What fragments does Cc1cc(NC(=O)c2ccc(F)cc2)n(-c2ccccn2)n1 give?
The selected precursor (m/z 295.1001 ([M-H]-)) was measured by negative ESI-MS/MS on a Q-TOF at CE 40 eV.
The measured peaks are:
Peak m/z   RA         Ion
93.0466    3
94.0304    100
106.0416   3          C5H4N3-
122.0356   10         C5H4N3O-
158.0339   6
163.0296   27
171.0675   4          C9H7N4-
172.0524   9          C9H6N3O-
184.0379   4          C9H4N4O-
199.0609   15         C10H7N4O-
276.0797   4
295.1003   15         C16H12FN4O-
